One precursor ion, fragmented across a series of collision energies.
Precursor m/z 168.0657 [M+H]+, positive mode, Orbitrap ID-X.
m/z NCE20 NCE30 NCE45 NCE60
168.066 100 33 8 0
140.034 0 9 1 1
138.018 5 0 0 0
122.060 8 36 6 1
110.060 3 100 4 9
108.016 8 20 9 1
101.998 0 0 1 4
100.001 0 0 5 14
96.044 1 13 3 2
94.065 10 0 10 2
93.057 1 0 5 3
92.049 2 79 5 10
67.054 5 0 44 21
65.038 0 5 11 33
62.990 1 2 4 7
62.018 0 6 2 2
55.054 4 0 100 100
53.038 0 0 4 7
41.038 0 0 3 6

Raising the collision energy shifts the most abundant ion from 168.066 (C8H10NO3+) to 55.054 (C4H7+).
Fragments: 122.060 C7H8NO+; 110.060 C6H8NO+; 96.044 C5H6NO+; 94.065 C6H8N+; 92.049 C6H6N+; 55.054 C4H7+
Formula: C8H9NO3
Smiles: O=C(O)c1coc(CC2CC2)n1
